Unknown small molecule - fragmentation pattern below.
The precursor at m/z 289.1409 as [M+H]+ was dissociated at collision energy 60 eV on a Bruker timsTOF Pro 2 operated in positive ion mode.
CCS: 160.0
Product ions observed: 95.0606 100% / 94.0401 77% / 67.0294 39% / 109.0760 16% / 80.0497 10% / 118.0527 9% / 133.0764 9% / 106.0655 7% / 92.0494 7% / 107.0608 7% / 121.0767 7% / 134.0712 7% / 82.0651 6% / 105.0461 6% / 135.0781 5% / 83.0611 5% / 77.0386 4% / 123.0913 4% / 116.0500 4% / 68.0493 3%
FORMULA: C13H16N6O2
SMILES: Cn1cc(C2OCCC2NC(=O)c2nccnc2N)cn1
NAME: 3-amino-N-[(2R,3S)-2-(1-methyl-1H-pyrazol-4-yl)oxolan-3-yl]pyrazine-2-carboxamide
